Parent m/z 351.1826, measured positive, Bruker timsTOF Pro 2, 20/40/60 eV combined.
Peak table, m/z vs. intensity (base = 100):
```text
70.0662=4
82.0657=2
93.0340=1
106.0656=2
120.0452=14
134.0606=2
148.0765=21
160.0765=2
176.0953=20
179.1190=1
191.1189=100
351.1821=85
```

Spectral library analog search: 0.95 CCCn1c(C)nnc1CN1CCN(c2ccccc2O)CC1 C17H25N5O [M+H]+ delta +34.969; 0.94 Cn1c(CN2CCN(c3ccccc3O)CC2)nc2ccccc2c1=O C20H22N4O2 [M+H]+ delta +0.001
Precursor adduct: [M+H]+
Candidate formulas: C17H31FO2S2 (+1.1 ppm), C13H27F4N2O2P (+2.0 ppm), C20H22N4O2 (+3.0 ppm), C17H28F2O3S (+7.4 ppm); 45 CHNOPSFCl formulas within 10 ppm
Which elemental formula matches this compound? C20H22N4O2
Deduce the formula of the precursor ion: C20H23N4O2+
Ring/double-bond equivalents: 12
Please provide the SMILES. N#Cc1ccccc1NC(=O)CCN1CCN(c2ccccc2O)CC1
